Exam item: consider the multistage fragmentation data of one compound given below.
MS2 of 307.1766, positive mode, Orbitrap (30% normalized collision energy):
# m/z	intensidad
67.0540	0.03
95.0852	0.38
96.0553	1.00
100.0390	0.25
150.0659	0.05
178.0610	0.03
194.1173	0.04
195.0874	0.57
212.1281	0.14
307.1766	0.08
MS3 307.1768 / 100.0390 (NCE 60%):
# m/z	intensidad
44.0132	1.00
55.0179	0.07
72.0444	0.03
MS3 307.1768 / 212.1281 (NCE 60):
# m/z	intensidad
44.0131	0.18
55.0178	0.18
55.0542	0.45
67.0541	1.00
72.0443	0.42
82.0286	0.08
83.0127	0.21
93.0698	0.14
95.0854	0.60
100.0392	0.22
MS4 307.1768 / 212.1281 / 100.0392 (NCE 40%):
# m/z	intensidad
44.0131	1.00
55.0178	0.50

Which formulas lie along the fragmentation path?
C15H23N4O3+, minus C11H17N3O gives C4H6NO2+
C15H23N4O3+, minus C4H5N3 gives C11H18NO3+, minus C7H12O gives C4H6NO2+
adduct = [M+H]+
formula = C15H22N4O3
smiles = C1CC(CO)CCC1NC(=O)C1CC(=O)N(c2cn[nH]c2)C1
